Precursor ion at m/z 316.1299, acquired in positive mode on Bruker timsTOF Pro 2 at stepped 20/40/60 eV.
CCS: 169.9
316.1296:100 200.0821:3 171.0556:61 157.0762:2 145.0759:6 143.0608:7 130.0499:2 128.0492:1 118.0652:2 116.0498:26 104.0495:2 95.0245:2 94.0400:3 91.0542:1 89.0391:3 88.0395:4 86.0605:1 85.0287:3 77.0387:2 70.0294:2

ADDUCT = [M+H]+
NEUTRAL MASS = 315.1219
FORMULA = C16H17N3O4
FRAGMENTS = 171.0556 C10H7N2O+, 145.0759 C9H9N2+, 143.0608 C9H7N2+, 94.0400 C4H4N3+, 88.0395 C3H6NO2+
SMILES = O=C(O)CC1CN(C(=O)c2cncn2-c2ccccc2)CCO1
NAME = 2-[4-(1-phenyl-1H-imidazole-5-carbonyl)morpholin-2-yl]acetic acid
